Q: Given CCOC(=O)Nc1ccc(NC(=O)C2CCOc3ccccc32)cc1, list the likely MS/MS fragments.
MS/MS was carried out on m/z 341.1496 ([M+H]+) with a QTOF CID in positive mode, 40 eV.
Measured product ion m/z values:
|M/Z|I|annotation|
|---:|---:|---:|
|133.0652|100|C9H9O+|
|105.0700|54|C8H9+|
|107.0607|7|C6H7N2+|
|135.0556|3|C7H7N2O+|
|79.0542|3|C6H7+|
|103.0544|3|C8H7+|
|77.0384|3|C6H5+|
|153.0658|3|C7H9N2O2+|
CCS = 188.2
